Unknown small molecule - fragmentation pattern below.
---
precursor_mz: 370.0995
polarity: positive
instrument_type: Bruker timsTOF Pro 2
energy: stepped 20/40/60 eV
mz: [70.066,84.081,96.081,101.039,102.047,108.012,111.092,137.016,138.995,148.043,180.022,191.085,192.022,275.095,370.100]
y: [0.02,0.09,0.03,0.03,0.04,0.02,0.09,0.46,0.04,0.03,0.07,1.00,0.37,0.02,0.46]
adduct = [M+H]+
neutral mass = 369.0914
precursor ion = C16H21ClN3O3S+
fragments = 192.022 C10H7ClNO+, 111.092 C6H11N2+, 84.081 C5H10N+
formula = C16H20ClN3O3S
rdbe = 8
groups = tertiary amine, sulfonamide, benzene ring, piperidine, aryl chloride
smiles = CS(=O)(=O)NC1CCCN(Cc2ncc(-c3ccccc3Cl)o2)C1
